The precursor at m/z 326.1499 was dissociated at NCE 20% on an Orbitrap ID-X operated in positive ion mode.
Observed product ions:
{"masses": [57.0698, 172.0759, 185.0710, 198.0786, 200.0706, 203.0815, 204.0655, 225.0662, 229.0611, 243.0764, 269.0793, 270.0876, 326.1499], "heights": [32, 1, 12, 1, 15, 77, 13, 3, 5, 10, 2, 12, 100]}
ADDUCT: [M+H]+
FORMULA: C18H19N3O3
SMILES: c1(C(=O)Nc2cc(C(C)(C)C)no2)ccnc2ccc(OC)cc12
